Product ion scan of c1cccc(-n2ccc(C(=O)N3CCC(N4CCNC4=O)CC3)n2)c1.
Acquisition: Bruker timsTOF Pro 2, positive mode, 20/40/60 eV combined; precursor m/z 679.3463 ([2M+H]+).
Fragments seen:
171.057(14) [C10H7N2O+]
220.107(3)
254.129(2) [C15H16N3O+]
340.179(100) [C18H22N5O2+]
